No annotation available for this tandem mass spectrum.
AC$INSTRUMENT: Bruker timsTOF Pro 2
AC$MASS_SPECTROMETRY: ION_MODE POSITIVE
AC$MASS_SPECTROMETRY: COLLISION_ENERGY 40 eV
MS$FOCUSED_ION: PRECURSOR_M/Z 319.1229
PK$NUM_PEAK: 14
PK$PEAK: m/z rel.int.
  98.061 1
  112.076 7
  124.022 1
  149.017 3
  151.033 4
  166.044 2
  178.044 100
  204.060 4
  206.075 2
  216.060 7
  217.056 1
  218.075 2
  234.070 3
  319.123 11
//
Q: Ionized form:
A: [M+H]+
Q: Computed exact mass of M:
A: 318.1150
Q: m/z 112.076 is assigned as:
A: C6H10NO+
Q: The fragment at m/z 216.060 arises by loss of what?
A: C4H9NO2
Q: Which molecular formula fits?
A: C15H18N4O2S
Q: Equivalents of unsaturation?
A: 9
Q: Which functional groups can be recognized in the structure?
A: amide; aniline nitrogen; morpholine; thiophene; pyrimidine
Q: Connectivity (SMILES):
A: CC(=O)N1CCOC2(C1)CN(c1ncnc3c(C)csc13)C2
